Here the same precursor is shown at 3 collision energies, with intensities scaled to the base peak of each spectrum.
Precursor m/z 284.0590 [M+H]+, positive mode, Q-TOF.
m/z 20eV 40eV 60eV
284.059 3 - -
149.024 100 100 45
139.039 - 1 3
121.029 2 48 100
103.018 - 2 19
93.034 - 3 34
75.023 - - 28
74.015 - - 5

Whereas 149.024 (C8H5O3+) is the most intense fragment under gentle conditions, 121.029 (C7H5O2+) prevails under harsh ones.
{"fragments": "149.024 C8H5O3+; 121.029 C7H5O2+; 103.018 C7H3O+; 93.034 C6H5O+; 75.023 C6H3+", "formula": "C12H13NO5S", "smiles": "O=C(O)c1ccc(C(=O)NC2CCS(=O)(=O)C2)cc1"}
